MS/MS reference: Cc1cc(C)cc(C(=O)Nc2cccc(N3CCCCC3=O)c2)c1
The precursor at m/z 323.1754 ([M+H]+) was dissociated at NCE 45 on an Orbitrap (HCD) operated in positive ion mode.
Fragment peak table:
133.0649 | 100 [C9H9O+]; 305.1652 | 73 [C20H21N2O+]; 217.0975 | 11 [C12H13N2O2+]; 174.0916 | 8 [C11H12NO+]; 132.0446 | 8 [C8H6NO+]; 323.1754 | 7 [C20H23N2O2+]; 123.0805 | 6; 105.0699 | 6 [C8H9+]
